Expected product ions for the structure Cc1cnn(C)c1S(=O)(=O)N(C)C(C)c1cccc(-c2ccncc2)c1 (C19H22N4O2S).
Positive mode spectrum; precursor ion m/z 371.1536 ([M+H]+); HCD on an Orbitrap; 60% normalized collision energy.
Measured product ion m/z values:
93.9957 0.02
95.0602 0.02
97.0759 0.32
155.0729 0.08
182.0966 0.24
183.1045 0.03
190.0646 0.02
197.1075 1.00
